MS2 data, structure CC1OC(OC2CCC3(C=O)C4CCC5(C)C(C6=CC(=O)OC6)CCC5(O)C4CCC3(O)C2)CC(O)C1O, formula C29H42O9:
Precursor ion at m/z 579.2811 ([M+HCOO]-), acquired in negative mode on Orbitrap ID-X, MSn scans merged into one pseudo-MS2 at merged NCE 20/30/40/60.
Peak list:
mz,intensity,formula
41.0031,9,C2HO-
44.9978,100,CHO2-
59.0135,12,C2H3O2-
71.0501,21,C4H7O-
83.0501,6,C5H7O-
85.0294,8,C4H5O2-
97.0294,17,C5H5O2-
99.0451,9,C5H7O2-
127.0397,66,C6H7O3-
135.0815,6,C9H11O-
385.1995,63,
403.2070,7,
405.2156,11,
533.2709,8,
579.2797,77,
